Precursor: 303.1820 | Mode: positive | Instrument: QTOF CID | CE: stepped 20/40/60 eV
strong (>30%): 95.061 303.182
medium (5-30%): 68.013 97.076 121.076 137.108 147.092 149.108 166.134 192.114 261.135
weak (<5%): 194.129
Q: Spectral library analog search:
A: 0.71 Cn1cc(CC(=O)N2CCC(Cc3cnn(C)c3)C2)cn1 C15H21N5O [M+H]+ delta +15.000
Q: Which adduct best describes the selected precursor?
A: [M+H]+
Q: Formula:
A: C16H22N4O2
Q: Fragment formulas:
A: 261.135 C13H17N4O2+; 192.114 C10H14N3O+; 166.134 C9H16N3+; 149.108 C9H13N2+; 147.092 C9H11N2+; 97.076 C5H9N2+; 95.061 C5H7N2+; 68.013 C3H2NO+
Q: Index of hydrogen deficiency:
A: 8
Q: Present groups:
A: amide, piperidine, pyrazole
Q: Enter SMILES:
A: C1CC(c2cc(C)[nH]n2)CN(C(=O)c2cc(C(C)C)no2)C1
